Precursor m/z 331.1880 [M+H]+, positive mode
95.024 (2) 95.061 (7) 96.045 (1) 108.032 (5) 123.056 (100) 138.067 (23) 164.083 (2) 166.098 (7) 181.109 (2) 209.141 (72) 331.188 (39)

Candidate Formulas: C16H22N6O2 (+0.9 ppm), C12H27FN2O7 (+1.5 ppm), C21H27FS (-3.1 ppm), C11H22F4N6O (+4.8 ppm), C12H28ClFN4O3 (-8.1 ppm); 34 CHNOPSFCl formulas within 10 ppm
Formula: C16H22N6O2
Name: 4-ethoxy-2-[4-(5-ethyl-1H-pyrazole-4-carbonyl)piperazin-1-yl]pyrimidine
Smiles: CCOc1ccnc(N2CCN(C(=O)c3cn[nH]c3CC)CC2)n1
Instrument: Bruker timsTOF Pro 2
Collision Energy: stepped 20/40/60 eV
Ccs: 180.2
